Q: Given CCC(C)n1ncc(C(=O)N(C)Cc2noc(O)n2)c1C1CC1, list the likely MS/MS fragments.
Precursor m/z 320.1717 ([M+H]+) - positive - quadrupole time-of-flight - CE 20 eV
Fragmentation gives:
- MAJOR [> 30 %]: 135.0559 191.1183 320.1720
- MODERATE [5–30 %]: 264.1095
- MINOR [≤ 5 %]: 107.0611 165.1391
CCS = 176.9
